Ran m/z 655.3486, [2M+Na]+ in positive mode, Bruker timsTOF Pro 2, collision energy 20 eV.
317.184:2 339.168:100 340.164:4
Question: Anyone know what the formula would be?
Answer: C18H24N2O3
